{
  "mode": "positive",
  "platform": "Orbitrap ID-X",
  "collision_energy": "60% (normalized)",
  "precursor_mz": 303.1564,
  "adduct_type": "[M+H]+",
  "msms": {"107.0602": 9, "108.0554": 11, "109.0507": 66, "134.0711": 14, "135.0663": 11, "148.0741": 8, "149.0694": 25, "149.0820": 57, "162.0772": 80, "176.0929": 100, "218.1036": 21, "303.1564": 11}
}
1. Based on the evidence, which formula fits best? C14H18N6O2
2. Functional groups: amide, aniline nitrogen, morpholine, pyrimidine
3. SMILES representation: Cc1cc(N2CCOC(C(=O)NC3CC3)C2)n2ncnc2n1
